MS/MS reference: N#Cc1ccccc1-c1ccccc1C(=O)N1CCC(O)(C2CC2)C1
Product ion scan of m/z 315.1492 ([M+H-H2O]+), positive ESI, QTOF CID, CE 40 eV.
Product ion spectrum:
large: 178.066	206.061 | medium: 151.055	177.058
Collision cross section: 172.7
